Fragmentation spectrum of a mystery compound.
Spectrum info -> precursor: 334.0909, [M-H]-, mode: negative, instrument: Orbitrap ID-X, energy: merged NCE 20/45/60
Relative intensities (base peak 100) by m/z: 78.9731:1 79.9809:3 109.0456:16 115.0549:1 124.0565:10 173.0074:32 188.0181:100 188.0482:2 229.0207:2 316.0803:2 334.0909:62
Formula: C17H18FNO3S
Smiles: C1(O)(CNS(=O)(=O)c2ccc(F)cc2C)Cc2ccccc2C1
